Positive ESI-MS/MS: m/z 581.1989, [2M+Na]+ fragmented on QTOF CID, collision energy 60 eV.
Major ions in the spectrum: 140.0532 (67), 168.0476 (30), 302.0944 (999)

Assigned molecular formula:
C13H17N3O2S
Exercise: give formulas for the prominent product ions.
140.0532 C7H10NS+
Putative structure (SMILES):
CC(C)c1nc(Cn2c3c(sc2=O)CCCC3)no1
